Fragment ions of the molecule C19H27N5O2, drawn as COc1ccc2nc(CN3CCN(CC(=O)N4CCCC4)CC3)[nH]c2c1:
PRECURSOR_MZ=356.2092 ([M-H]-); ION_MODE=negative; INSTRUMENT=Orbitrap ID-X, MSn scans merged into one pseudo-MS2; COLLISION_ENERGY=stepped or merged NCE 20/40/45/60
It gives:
  50.0033 (rel. int. 4)
  65.9983 (rel. int. 18)
  77.0142 (rel. int. 7)
  92.0139 (rel. int. 4)
  118.0295 (rel. int. 9)
  119.0247 (rel. int. 39)
  145.0401 (rel. int. 100)
  146.0478 (rel. int. 6)
  229.1083 (rel. int. 2)
  341.1842 (rel. int. 14)
  356.2076 (rel. int. 23)
